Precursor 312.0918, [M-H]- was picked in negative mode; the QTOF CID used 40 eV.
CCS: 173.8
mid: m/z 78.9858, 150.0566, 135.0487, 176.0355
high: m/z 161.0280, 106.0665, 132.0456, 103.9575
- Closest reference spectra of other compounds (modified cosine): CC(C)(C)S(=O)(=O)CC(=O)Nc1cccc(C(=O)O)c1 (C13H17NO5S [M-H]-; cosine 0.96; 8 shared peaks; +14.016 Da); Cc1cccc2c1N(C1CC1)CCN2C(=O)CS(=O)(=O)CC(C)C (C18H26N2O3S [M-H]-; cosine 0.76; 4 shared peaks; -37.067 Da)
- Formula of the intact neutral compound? C14H19NO5S
- For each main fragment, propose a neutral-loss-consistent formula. 161.0280 C6H9O3S-; 132.0456 C8H6NO-; 106.0665 C7H8N-; 103.9575 C2O3S-; 78.9858 CH3O2S-
- Any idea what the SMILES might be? Cc1cc(NC(=O)CS(=O)(=O)C(C)(C)C)ccc1C(=O)O
- Compound: 2-methyl-4-[2-(2-methylpropane-2-sulfonyl)acetamido]benzoic acid
